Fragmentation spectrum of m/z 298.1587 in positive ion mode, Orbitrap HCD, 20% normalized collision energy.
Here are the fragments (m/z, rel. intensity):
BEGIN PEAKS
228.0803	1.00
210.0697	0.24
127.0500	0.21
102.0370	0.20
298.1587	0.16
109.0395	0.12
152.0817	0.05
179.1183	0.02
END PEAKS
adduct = [M+H]+
neutral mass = 297.1511
precursor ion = C14H24N3O2S+
fragments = 228.0803 C9H14N3O2S+, 210.0697 C9H12N3OS+, 152.0817 C7H10N3O+, 109.0395 C5H5N2O+, 102.0370 C4H8NS+
formula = C14H23N3O2S
rdbe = 5
groups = amide; pyrazole
smiles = CCC(CC)n1nc(C)cc1C(=O)N1CC[S+]([O-])CC1
